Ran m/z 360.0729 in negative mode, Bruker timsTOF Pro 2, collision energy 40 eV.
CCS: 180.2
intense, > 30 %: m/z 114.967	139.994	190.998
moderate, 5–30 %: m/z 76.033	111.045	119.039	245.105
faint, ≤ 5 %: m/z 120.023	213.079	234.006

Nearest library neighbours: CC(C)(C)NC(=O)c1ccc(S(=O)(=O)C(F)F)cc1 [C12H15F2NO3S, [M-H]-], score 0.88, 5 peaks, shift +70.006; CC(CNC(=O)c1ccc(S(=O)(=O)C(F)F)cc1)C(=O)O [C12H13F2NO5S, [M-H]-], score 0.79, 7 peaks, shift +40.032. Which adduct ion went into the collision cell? [M-H]-. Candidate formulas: C15H17F2NO5S (+1.7 ppm), C8H15ClF3N9S (-2.8 ppm), C17H19Cl2F2NO (-2.8 ppm), C11H19ClF2N3O4P (+8.9 ppm); 111 CHNOPSFCl formulas within 10 ppm. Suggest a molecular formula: C15H17F2NO5S. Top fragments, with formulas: 245.105 C14H15NO3-; 190.998 C7H5F2O2S-; 139.994 C6H4O2S-; 114.967 CHF2O2S-; 111.045 C6H7O2-. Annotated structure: COC(=O)C1CCCC1NC(=O)c1ccc(S(=O)(=O)C(F)F)cc1.
